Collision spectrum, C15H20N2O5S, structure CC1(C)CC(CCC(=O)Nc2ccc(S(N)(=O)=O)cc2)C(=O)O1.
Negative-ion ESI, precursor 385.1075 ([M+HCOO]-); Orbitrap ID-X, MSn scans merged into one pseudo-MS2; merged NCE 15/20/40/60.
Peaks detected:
77.965 : 18 "NO2S-", 78.973 : 12 "HNO2S-", 171.022 : 100, 295.111 : 3 "C14H19N2O3S-", 339.101 : 99 "C15H19N2O5S-"
